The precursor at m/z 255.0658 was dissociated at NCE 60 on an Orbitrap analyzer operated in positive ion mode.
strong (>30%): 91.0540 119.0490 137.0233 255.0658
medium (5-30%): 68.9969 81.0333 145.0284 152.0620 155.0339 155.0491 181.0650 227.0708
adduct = [M+H]+
formula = C15H10O4
precursor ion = C15H11O4+
class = Flavonoids / Flavones
name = 4',5-Dihydroxyflavone
smiles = O=c1cc(-c2ccc(O)cc2)oc2cccc(O)c12
